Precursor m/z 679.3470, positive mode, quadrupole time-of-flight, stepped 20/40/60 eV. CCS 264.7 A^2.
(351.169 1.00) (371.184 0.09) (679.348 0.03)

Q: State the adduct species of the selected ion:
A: [2M+Na]+
Q: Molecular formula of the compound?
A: C19H24N2O3
Q: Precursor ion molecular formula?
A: C38H48N4NaO6+
